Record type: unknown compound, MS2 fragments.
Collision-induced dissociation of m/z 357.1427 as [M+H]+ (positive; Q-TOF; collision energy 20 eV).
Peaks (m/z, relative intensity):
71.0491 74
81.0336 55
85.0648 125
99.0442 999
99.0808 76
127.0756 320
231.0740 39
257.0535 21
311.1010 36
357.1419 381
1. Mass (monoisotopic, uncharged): 356.1348
2. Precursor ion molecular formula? C17H20F3N2O3+
3. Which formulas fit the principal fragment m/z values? 231.0740 C10H10F3N2O+; 99.0808 C6H11O+; 85.0648 C5H9O+; 81.0336 C5H5O+; 71.0491 C4H7O+
4. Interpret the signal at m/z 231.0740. C10H10F3N2O+
5. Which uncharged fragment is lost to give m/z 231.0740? C7H10O2
6. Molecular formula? C17H19F3N2O3
7. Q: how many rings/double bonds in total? 8
8. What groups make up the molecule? benzene ring; trifluoromethyl
9. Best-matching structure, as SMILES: C1(c2nc(-c3ccc(COCC(F)(F)F)cc3)no2)CC(OCC)C1
